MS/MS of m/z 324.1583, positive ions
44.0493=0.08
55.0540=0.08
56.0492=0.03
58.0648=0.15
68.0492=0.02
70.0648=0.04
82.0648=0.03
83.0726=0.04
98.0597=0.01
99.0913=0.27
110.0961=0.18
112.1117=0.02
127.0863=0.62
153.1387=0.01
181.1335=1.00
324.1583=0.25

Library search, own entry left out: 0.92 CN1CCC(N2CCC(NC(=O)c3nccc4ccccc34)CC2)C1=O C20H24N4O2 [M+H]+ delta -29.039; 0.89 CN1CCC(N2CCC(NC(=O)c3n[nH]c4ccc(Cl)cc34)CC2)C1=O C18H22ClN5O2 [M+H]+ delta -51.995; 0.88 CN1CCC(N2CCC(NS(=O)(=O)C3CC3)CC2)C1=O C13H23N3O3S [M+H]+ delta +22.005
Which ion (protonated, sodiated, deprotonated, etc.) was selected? [M+H]+
Proposed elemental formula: C15H22ClN5O
Enter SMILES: C1(=O)C(N2CCC(N(C)c3ncc(Cl)cn3)CC2)CCN1C
Assigned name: 3-{4-[(5-chloropyrimidin-2-yl)(methyl)amino]piperidin-1-yl}-1-methylpyrrolidin-2-one
Instrument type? Orbitrap ID-X
CE: merged NCE 20/30/60
